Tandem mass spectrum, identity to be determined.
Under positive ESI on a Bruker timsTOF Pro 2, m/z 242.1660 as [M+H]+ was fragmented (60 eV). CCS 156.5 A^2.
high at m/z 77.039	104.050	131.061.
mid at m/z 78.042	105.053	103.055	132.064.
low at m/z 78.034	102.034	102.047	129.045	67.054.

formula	C15H19N3
smiles	c1ccc2c(CN3CCCC3C3CC3)n[nH]c2c1
